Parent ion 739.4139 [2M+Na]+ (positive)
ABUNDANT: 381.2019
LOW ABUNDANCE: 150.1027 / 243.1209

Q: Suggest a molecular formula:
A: C18H26N6O2
Q: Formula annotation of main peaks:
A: 381.2019 C18H26N6NaO2+
Q: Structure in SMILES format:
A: CC(C)N1C(=O)NC2CN(Cc3cc(-c4cnn(C)c4C)no3)CCC21
Q: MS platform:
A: Bruker timsTOF Pro 2
Q: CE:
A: stepped 20/40/60 eV
Q: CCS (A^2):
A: 259.3
